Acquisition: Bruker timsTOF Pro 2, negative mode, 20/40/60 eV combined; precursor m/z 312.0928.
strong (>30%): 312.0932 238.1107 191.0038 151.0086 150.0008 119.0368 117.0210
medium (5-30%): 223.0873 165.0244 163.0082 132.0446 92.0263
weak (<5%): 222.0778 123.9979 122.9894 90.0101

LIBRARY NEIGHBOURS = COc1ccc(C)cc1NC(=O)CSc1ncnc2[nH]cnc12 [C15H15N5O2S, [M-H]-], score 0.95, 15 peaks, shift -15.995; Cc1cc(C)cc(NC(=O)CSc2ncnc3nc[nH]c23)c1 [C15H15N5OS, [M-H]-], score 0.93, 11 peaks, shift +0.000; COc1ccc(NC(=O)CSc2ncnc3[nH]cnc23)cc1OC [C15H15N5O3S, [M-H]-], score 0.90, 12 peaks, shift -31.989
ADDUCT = [M-H]-
CANDIDATE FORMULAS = C15H15N5OS (+1.1 ppm), C9H17F2N5O3S (-6.2 ppm), C9H15ClF3N7 (-9.2 ppm), C12H19N5OS2 (-9.7 ppm), C11H18ClF6N (-10.0 ppm); 45 CHNOPSFCl formulas within 10 ppm
FORMULA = C15H15N5OS
SMILES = CCc1cccc(NC(=O)CSc2ncnc3nc[nH]c23)c1
